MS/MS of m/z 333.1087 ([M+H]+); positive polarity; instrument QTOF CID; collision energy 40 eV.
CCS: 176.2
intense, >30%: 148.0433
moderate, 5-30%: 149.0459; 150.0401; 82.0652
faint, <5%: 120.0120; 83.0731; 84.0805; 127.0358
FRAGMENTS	148.0433 C5H10NO2S+, 127.0358 C7H5F2+, 120.0120 C3H6NO2S+, 84.0805 C5H10N+, 83.0731 C5H9N+, 82.0652 C5H8N+
FORMULA	C14H18F2N2O3S
RDBE	6
SMILES	CN1CCS(=O)(=O)CC1CC(=O)NCc1cc(F)ccc1F
